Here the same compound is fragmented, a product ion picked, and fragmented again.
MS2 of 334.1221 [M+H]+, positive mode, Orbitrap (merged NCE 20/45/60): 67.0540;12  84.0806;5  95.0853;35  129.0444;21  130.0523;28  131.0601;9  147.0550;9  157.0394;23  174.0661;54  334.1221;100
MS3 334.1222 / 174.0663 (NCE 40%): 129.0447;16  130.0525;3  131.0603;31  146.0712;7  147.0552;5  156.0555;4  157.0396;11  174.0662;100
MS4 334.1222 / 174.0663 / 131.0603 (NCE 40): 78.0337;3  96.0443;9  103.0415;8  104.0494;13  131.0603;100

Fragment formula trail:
C16H20N3O3S+, minus C7H12O2S gives C9H8N3O+, minus CHNO gives C8H7N2+
Question: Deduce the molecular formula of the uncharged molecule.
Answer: C16H19N3O3S
Question: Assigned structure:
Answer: CC1(C)CC(NC(=O)c2ccnc3ccncc23)CCS1(=O)=O
